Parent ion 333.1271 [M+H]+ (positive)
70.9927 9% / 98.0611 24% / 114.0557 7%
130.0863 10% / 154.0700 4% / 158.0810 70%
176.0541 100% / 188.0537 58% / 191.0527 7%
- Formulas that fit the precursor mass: C17H20N2O3S (+1.1 ppm), C12H27Cl2N2O2P (+3.3 ppm), C14H18F6O2 (-3.8 ppm), C9H16F4N6O3 (-6.6 ppm), C11H25ClN2O5S (+7.7 ppm); 72 CHNOPSFCl formulas within 10 ppm
- Neutral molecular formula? C17H20N2O3S
- Assigned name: methyl 4-{[2-(4-methylphenyl)-1,3-thiazol-5-yl]methyl}morpholine-2-carboxylate
- Propose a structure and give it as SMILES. COC(=O)C1CN(Cc2cnc(-c3ccc(C)cc3)s2)CCO1
- Instrument: Bruker timsTOF Pro 2
- Collision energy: 40 eV
- CCS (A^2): 179.4
